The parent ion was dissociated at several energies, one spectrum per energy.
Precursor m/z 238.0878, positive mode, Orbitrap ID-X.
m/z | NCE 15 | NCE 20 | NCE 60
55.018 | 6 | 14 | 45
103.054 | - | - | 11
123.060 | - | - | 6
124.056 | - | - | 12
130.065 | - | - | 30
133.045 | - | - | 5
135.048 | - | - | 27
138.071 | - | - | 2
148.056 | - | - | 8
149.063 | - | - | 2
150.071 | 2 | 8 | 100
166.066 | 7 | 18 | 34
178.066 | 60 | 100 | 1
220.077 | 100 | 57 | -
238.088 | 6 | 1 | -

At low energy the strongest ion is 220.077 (C12H11FNO2+), but at high energy 150.071 (C9H9FN+) outgrows it.
1. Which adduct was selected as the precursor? [M+H]+
2. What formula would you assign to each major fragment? 220.077 C12H11FNO2+, 178.066 C10H9FNO+, 166.066 C9H9FNO+, 150.071 C9H9FN+, 135.048 C8H6FN+, 130.065 C9H8N+, 124.056 C7H7FN+, 103.054 C8H7+
3. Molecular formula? C12H12FNO3
4. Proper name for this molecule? 3-(6-fluoro-2-oxo-1,2,3,4-tetrahydroquinolin-1-yl)propanoic acid
5. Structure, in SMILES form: C1Cc2cc(F)ccc2N(CCC(=O)O)C1=O
